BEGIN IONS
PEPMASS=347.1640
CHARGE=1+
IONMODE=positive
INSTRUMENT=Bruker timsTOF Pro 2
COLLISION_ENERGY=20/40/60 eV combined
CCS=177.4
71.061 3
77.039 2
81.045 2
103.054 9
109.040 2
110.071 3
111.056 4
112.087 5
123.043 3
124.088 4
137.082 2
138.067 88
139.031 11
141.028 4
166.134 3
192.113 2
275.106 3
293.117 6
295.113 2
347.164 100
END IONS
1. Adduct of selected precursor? [M+H]+
2. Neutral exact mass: 346.1560
3. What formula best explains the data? C18H23ClN4O
4. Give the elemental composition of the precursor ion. C18H24ClN4O+
5. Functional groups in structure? amide, benzene ring, pyrazole, aryl chloride
6. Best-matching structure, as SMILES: Cc1nn(C)c(N)c1C(=O)N(CCc1ccc(Cl)cc1)CC1CC1
